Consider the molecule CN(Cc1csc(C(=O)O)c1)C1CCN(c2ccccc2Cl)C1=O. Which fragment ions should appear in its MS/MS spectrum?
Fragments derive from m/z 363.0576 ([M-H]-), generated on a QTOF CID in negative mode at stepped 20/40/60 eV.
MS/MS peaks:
# Minor, <5%
90.0350	363.0548
# Intermediate, 5-30%
97.0121	150.0022	176.0161	192.0487	303.0368	304.0421
# Dominant, >30%
126.0126	180.0492	221.0486	319.0682
